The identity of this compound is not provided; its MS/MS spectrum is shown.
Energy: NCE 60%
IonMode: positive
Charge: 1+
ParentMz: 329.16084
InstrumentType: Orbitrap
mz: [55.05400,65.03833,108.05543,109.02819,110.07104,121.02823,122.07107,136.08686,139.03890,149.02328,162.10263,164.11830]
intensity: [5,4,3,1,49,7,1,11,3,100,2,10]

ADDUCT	[M+H]+
FORMULA	C17H20N4O3
GROUPS	amide; aniline nitrogen; benzene ring; piperidine; pyrazole
SMILES	Cc1cc(N2CCC(NC(=O)c3ccc4c(c3)OCO4)CC2)n[nH]1
